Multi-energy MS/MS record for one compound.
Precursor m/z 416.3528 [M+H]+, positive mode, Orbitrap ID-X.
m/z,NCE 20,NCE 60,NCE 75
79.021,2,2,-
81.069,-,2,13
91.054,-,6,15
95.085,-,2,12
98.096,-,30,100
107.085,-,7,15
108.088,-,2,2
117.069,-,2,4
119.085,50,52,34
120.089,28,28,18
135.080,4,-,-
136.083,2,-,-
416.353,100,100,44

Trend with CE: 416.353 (C27H46NO2+) dominant early, 98.096 (C6H12N+) dominant late.
1. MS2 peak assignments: 119.085 C9H11+, 107.085 C8H11+, 98.096 C6H12N+, 95.085 C7H11+, 91.054 C7H7+, 81.069 C6H9+
2. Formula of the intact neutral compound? C27H45NO2
3. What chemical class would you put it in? Steroids and steroid derivatives / Steroidal alkaloids
4. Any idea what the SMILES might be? CC1CCC2C(C)C3CCC4C(CC5C4CC(O)C4CC(O)CCC45C)C3CN2C1
5. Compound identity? Hupehenine
6. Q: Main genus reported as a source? Fritillaria
